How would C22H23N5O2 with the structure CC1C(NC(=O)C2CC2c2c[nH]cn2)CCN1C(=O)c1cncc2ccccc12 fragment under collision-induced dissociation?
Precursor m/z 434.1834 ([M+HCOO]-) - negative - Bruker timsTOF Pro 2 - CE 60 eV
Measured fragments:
strong (>30%): 107.0614 [C6H7N2-]
medium (5-30%): 195.1268 196.1286 196.1330 199.0877 [C12H11N2O-] 204.1083
Ion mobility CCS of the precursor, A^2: 215.4
